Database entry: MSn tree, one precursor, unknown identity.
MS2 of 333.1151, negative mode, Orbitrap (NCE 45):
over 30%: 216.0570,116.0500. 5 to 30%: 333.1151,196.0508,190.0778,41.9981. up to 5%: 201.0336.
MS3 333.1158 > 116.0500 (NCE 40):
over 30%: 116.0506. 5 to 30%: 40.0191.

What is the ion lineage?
C19H14FN4O- -(C11H8FN3O)-> C8H6N-
Name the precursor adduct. [M-H]-. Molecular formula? C19H15FN4O. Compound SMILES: Cc1c(C#N)cccc1C(=O)Nc1ccc(-n2ccnc2C)c(F)c1.
